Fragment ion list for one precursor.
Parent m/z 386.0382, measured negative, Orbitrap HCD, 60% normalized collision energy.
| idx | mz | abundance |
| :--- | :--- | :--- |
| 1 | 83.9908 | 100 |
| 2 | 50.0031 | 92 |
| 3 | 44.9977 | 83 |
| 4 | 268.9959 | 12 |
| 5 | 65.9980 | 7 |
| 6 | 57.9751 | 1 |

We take [M+HCOO]-, so the intact neutral weighs 386.0382 - 44.9982 = 341.0400 Da.
Of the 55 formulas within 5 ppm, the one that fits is C14H13ClFN3O2S (-0.3 ppm, RDBE 9).
Interpreting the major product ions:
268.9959 C11H7ClFN2OS-, loss of C4H7NO3
83.9908 C3H2NS-, loss of C12H12ClFN2O4
Which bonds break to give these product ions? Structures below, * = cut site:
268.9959 *c1nc(C(=O)NCc2ccc(F)c(Cl)c2)cs1
83.9908 *c1csc(*)n1
Correct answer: CCNC(=O)c1nc(C(=O)NCc2ccc(F)c(Cl)c2)cs1 with formula C14H13ClFN3O2S
